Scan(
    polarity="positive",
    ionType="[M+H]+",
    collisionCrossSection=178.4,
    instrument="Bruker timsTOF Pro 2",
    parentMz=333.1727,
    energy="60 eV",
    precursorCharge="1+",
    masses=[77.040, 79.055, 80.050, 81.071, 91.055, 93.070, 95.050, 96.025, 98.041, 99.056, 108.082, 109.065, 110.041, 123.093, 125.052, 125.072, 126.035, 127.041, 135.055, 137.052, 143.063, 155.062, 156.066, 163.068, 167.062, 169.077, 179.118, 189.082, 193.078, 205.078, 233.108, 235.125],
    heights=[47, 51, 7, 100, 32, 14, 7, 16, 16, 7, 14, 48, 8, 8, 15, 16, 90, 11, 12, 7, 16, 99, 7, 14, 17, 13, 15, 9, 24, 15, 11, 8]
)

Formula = C17H21FN4O2
Smiles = C1CCC2(c3nnc(CC)o3)CN(c3cc(CO)c(F)cn3)CC12
